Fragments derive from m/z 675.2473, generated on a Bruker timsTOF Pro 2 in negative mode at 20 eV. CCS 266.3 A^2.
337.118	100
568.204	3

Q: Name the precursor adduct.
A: [2M-H]-
Q: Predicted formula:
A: C19H18N2O4
Q: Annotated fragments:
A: 337.118 C19H17N2O4-
